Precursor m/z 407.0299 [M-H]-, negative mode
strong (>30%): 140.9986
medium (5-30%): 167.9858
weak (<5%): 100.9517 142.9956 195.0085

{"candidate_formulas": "C18H17ClN2O3S2 (+0.6 ppm), C13H18Cl2N6OS2 (+2.7 ppm), C14H10F2N8OS2 (-3.7 ppm), C20H5FN8S (+7.3 ppm); 286 CHNOPSFCl formulas within 10 ppm", "formula": "C18H17ClN2O3S2", "rdbe": "11", "groups": "amide; methoxy; thioether; benzene ring; furan; thiazole; aryl chloride", "smiles": "COc1ccc(NC(=O)C(C)SCc2csc(-c3ccco3)n2)cc1Cl", "instrument": "Bruker timsTOF Pro 2", "collision_energy": "60 eV", "ccs": "198.1"}
